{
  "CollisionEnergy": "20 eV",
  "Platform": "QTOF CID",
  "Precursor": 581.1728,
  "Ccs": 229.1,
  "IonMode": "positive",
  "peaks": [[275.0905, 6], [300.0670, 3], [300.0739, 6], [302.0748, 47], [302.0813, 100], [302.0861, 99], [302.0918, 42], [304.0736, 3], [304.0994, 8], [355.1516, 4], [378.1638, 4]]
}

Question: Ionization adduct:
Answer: [2M+Na]+
Question: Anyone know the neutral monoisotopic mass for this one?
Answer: 279.0929
Question: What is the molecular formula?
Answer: C14H17NO3S
Question: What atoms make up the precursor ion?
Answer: C28H34N2NaO6S2+
